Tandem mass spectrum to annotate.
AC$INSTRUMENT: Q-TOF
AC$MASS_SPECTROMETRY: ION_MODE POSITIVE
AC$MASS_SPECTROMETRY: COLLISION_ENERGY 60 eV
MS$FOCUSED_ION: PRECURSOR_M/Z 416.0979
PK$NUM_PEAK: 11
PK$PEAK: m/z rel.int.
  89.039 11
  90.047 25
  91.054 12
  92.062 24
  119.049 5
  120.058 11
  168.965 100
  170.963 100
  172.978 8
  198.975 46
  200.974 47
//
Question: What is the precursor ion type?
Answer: [M+H]+
Question: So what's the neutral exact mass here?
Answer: 415.0895
Question: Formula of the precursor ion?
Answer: C20H23BrN3O2+
Question: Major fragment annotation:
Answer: 198.975 C8H8BrO+; 168.965 C7H6Br+; 92.062 C7H8+; 91.054 C7H7+; 90.047 C7H6+
Question: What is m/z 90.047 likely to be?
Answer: C7H6+
Question: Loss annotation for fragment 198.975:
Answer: C12H15N3O
Question: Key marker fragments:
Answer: 91.054 = benzyl/tropylium
Question: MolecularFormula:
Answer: C20H22BrN3O2
Question: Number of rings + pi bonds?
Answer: 11
Question: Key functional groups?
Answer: methoxy, tertiary amine, benzene ring, aryl bromide
Question: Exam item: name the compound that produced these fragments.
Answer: [(5-bromo-2-methoxyphenyl)methyl](methyl){1-[5-(4-methylphenyl)-1,3,4-oxadiazol-2-yl]ethyl}amine
Question: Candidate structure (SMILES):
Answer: o1c(-c2ccc(C)cc2)nnc1C(C)N(C)Cc1cc(Br)ccc1OC
